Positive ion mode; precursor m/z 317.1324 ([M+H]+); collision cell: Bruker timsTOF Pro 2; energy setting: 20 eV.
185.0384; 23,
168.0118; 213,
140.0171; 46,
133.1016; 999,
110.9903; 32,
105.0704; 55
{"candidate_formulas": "C17H17F5 (+0.3 ppm), C10H20N8S2 (-0.4 ppm), C17H20N2O2S (+1.8 ppm), C8H21ClN6O5 (-3.4 ppm), C11H22F2N2O4S (-5.4 ppm); 52 CHNOPSFCl formulas within 10 ppm", "formula": "C17H20N2O2S", "smiles": "C(=O)(CNC(=O)c1cccs1)NC(C)c1ccc(CC)cc1"}
